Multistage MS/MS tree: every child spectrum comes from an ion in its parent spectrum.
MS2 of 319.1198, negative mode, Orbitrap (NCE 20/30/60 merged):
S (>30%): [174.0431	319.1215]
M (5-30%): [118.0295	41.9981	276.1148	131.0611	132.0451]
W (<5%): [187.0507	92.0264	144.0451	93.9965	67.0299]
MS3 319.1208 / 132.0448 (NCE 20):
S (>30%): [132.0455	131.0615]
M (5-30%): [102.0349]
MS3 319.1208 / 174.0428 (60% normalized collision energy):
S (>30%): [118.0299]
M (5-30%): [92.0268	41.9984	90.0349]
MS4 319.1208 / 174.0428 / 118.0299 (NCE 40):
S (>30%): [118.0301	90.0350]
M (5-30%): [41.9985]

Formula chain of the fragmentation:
C18H15N4O2-, minus C10H9N3O gives C8H6NO-
C18H15N4O2-, minus C9H9N2 gives C9H6N2O2-, minus C2H2NO gives C7H4NO-
ADDUCT	[M-H]-
FORMULA	C18H16N4O2
SMILES	c1(CNC(=O)Cc2noc3ccccc23)nc2ccccc2n1C
